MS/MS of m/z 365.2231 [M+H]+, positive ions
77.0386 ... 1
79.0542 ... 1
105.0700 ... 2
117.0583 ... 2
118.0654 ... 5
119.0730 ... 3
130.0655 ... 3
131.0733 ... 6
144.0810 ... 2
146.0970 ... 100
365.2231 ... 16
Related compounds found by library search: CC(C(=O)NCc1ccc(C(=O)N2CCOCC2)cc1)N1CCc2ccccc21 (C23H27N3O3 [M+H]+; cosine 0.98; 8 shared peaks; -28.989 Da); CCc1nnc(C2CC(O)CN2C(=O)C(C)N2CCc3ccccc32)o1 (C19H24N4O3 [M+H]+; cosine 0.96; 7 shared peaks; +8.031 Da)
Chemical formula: C23H28N2O2
MS2 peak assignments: 146.0970 C10H12N+; 131.0733 C9H9N+; 130.0655 C9H8N+; 118.0654 C8H8N+
Molecular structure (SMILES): CC(C(=O)NCC1(c2ccccc2)CCOCC1)N1CCc2ccccc21
Compound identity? 2-(2,3-dihydro-1H-indol-1-yl)-N-[(4-phenyloxan-4-yl)methyl]propanamide
Instrument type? Bruker timsTOF Pro 2
CE: 20/40/60 eV combined
Collision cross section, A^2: 191.6
